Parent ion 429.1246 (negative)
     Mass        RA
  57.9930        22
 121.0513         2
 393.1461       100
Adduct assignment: [M+Cl]-. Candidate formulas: C12H20F6N6O2 (0.0 ppm), C20H19FN6O2 (-0.4 ppm), C25H21F3O (+1.9 ppm), C15H22F4N6S (-2.7 ppm), C14H29F2O8P (-4.1 ppm); 69 CHNOPSFCl formulas within 5 ppm. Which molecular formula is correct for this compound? C20H19FN6O2. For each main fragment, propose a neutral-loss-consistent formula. 57.9930 CNO2-. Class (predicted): Organoheterocyclic compounds > Quinolines and derivatives > Haloquinolines. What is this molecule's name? Nanatinostat. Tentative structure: O=C(NO)c1cnc(N2CC3C(C2)C3NCc2ccc3cc(F)ccc3n2)nc1. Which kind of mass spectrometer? Orbitrap ID-X, MSn scans merged into one pseudo-MS2. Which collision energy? stepped or merged NCE 15/20/40/60.
